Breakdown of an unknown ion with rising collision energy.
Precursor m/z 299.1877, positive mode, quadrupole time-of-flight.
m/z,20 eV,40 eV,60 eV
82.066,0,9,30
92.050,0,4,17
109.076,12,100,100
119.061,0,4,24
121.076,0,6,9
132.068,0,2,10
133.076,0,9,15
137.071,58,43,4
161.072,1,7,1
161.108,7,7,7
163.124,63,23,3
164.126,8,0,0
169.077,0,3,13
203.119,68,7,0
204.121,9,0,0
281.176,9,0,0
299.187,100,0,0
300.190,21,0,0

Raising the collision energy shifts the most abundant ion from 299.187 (C17H23N4O+) to 109.076 (C6H9N2+).
Question: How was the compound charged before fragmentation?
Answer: [M+H]+
Question: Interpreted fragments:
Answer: 203.119 C12H15N2O+; 169.077 C11H9N2+; 163.124 C10H15N2+; 137.071 C7H9N2O+; 133.076 C8H9N2+; 119.061 C7H7N2+; 109.076 C6H9N2+; 92.050 C6H6N+
Question: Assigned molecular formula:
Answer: C17H22N4O
Question: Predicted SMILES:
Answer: Cc1cc(C)n(CC(=O)Nc2ccccc2N2CCCC2)n1
